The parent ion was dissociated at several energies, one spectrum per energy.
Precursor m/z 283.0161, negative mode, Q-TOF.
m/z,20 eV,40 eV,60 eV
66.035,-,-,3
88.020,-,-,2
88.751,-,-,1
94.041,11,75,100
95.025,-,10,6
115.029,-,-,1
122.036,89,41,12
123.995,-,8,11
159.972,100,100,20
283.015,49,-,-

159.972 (C6H4Cl2N-) rules the low-energy spectrum, and 94.041 (C4H4N3-) rules the high-energy one.
ADDUCT	[M-H]-
FRAGMENTS	159.972 C6H4Cl2N-, 123.995 C6H3ClN-, 122.036 C5H4N3O-, 94.041 C4H4N3-
FORMULA	C11H10Cl2N4O
SMILES	O=C(CCc1nnc[nH]1)Nc1ccc(Cl)c(Cl)c1
NAME	N-(3,4-dichlorophenyl)-3-(4H-1,2,4-triazol-3-yl)propanamide
